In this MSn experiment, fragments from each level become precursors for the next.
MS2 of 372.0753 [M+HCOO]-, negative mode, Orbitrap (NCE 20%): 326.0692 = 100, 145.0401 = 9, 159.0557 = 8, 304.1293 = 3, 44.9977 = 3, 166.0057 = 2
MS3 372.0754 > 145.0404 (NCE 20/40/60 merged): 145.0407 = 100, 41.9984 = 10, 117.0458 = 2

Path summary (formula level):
C18H15ClN3O4- -(C10H10ClNO3)-> C8H5N2O-
What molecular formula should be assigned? C17H14ClN3O2. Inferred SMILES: O=C(Cn1cnc2ccccc2c1=O)NCc1ccc(Cl)cc1.
